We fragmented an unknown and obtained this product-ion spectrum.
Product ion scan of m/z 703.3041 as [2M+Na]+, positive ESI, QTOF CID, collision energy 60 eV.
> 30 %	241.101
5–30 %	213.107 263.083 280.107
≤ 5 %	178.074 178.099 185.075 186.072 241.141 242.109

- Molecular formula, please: C15H24N4O3S
- Report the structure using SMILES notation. COCCn1c(SC(C)C(=O)NC(=O)NC2CC2)nc(C)c1C
